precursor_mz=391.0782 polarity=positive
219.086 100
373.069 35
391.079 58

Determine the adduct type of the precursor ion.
[M+H]+
Neutral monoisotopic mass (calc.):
390.0707
Formula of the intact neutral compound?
C15H14ClF3N4O3
Report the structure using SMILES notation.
O=C(O)c1ccc(OCCN2CCn3c(nnc3C(F)(F)F)C2)c(Cl)c1
Proper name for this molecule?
3-chloro-4-{2-[3-(trifluoromethyl)-5H,6H,7H,8H-[1,2,4]triazolo[4,3-a]pyrazin-7-yl]ethoxy}benzoic acid
Instrument:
Bruker timsTOF Pro 2
Collision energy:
20 eV
CCS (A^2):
180.6
